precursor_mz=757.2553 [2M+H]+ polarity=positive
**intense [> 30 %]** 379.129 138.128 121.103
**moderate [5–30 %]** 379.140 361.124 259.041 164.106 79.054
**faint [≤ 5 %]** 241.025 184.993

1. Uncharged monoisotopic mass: 378.1249
2. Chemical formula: C18H22N2O5S
3. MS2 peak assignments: 164.106 C10H14NO+; 138.128 C9H16N+; 121.103 C9H13+
4. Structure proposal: c1(S(=O)(=O)NCC(=O)N2C3CCC2CC2(CC2)C3)ccc(C(=O)O)cc1
5. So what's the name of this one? 4-[(2-{8-azaspiro[bicyclo[3.2.1]octane-3,1'-cyclopropan]-8-yl}-2-oxoethyl)sulfamoyl]benzoic acid
6. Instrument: Bruker timsTOF Pro 2
7. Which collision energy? 60 eV
8. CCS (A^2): 279.0
